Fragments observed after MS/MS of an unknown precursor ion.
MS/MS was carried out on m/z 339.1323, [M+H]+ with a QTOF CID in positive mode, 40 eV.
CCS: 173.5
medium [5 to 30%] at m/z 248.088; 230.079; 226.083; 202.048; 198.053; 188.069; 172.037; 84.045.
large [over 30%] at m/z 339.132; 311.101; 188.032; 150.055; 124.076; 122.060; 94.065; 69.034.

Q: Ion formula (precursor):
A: C17H18F3N2O2+
Q: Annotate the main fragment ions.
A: 311.101 C15H14F3N2O2+, 198.053 C10H7F3N+, 188.032 C8H5F3NO+, 150.055 C8H8NO2+, 124.076 C7H10NO+, 122.060 C7H8NO+, 94.065 C6H8N+, 84.045 C4H6NO+
Q: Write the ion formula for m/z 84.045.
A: C4H6NO+
Q: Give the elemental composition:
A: C17H17F3N2O2
Q: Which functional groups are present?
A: amide, benzene ring, trifluoromethyl
Q: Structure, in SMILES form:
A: CCN(C(=O)c1oc(C2CC2)nc1C)c1ccc(C(F)(F)F)cc1
Q: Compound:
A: 2-cyclopropyl-N-ethyl-4-methyl-N-[4-(trifluoromethyl)phenyl]-1,3-oxazole-5-carboxamide
